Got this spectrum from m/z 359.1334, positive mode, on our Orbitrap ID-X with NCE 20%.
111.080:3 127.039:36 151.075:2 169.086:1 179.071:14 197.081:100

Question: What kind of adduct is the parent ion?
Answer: [M+H]+
Question: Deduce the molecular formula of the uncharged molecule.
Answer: C16H22O9
Question: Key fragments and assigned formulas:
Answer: 197.081 C10H13O4+, 179.071 C10H11O3+, 127.039 C6H7O3+
Question: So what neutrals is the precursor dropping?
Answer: C6H10O5 (an anhydrohexose) to 197.081, C6H12O6 (a hexose) to 179.071
Question: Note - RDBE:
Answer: 6
Question: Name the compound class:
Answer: Organooxygen compounds / Carbohydrates and carbohydrate conjugates
Question: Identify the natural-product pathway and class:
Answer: Terpenoids; Monoterpenoids; Secoiridoid monoterpenoids
Question: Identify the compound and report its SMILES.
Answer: C=CC1C(OC2OC(CO)C(O)C(O)C2O)OC=C2C(=O)OCCC21
Question: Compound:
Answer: Sweroside
Question: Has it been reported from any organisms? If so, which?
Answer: Swertia japonica, Lonicera japonica and others
